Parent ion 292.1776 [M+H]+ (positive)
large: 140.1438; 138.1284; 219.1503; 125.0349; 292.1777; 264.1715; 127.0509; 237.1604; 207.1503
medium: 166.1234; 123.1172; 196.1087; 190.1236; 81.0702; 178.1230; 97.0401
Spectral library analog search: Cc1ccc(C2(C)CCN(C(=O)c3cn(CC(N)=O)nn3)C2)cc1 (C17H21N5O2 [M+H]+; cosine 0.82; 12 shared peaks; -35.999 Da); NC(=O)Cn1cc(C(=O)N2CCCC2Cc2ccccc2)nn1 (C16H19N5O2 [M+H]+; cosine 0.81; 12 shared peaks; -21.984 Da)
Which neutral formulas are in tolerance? C11H22FN5O3 (-1.2 ppm), C14H21N5O2 (+2.7 ppm), C12H26N3O3P (-2.9 ppm), C13H26ClN3O2 (-3.5 ppm); 10 CHNOPSFCl formulas within 10 ppm
Q: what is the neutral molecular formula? C14H21N5O2
What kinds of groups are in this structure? amide, pyrrolidine
Report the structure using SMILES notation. NC(=O)Cn1cc(C(=O)N2CCCC2C2CCCC2)nn1
Which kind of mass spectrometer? Bruker timsTOF Pro 2
Energy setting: 20 eV
Collision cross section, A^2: 171.3
